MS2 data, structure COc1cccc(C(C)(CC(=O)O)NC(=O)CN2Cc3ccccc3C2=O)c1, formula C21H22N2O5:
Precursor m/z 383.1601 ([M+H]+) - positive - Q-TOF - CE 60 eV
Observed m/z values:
+++ 30-100% | 91.055 [C7H7+] 146.061 [C9H8NO+]
++ 5-30% | 115.055 [C9H7+] 117.071 [C9H9+] 119.050 [C8H7O+] 132.058 [C9H8O+] 147.081 [C10H11O+]
+ 0-5% | 107.050 [C7H7O+] 118.065 [C8H8N+] 131.050 [C9H7O+]
CCS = 192.5
